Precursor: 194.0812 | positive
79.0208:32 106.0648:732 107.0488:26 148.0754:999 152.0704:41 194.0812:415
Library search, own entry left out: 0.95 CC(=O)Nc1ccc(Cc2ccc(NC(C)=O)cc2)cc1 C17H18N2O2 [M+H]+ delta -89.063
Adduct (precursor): [M+H]+
What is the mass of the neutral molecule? 193.0739
Formulas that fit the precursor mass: C10H11NO3 (+0.2 ppm), C8H13F2NS (+1.3 ppm), C5H12ClN5O (+4.6 ppm)
Molecular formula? C10H11NO3
Determine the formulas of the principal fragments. 152.0704 C8H10NO2+; 148.0754 C9H10NO+; 106.0648 C7H8N+
So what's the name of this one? actarit
Structural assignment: N(C(C)=O)c1ccc(CC(=O)O)cc1
Which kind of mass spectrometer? Orbitrap ID-X
Collision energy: NCE 20
